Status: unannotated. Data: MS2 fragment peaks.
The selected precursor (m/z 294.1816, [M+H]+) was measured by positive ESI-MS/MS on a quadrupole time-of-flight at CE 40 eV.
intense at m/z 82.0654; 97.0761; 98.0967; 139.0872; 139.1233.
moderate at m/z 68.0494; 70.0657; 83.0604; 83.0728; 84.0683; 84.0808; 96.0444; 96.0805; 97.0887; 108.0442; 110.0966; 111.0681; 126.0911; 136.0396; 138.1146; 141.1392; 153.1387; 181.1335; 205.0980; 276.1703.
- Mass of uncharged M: 293.1739
- Precursor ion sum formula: C15H24N3O3+
- Annotate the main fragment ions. 139.0872 C7H11N2O+, 97.0761 C5H9N2+, 82.0654 C5H8N+
- Assign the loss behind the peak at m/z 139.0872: C8H13NO2
- Give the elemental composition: C15H23N3O3
- Sum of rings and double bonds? 6
- SMILES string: CC(C)(O)CN1CCN(C(=O)COc2cccnc2)CC1
